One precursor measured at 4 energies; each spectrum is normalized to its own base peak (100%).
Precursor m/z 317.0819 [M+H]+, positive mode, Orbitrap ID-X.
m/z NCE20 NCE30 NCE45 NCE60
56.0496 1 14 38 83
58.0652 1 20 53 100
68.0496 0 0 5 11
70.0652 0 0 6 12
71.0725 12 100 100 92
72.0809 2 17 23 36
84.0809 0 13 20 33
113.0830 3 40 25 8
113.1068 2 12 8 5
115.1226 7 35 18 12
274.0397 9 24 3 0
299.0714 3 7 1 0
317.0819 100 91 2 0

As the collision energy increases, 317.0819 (C14H19Cl2N2O2+) gives way to 58.0652 (C3H8N+) as the dominant ion.
FORMULA	C14H18Cl2N2O2
NAME	2-(2,4-dichlorophenoxy)-1-(4-ethylpiperazin-1-yl)ethanone
SMILES	CCN1CCN(C(=O)COc2ccc(Cl)cc2Cl)CC1
